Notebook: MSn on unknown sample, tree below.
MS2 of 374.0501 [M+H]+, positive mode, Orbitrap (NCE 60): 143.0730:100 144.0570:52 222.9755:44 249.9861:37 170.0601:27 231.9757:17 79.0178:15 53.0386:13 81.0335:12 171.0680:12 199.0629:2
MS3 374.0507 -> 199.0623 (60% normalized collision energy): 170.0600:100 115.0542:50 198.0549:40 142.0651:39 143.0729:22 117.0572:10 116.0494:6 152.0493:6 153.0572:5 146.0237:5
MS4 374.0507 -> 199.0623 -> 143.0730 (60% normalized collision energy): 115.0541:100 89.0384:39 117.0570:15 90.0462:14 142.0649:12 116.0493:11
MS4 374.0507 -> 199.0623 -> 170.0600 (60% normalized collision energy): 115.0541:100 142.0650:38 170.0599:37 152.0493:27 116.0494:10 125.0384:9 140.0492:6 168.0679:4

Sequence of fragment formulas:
C17H17BrN3O2+ -(C5H8BrN2)-> C12H9NO2+ -(C2O2)-> C10H9N+
C17H17BrN3O2+ -(C5H8BrN2)-> C12H9NO2+ -(CHO)-> C11H8NO+
Question: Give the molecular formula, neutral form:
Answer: C17H16BrN3O2
Question: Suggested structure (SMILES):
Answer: Cc1cc(C)n(Cc2ccc(C(=O)Nc3cccc(Br)c3)o2)n1
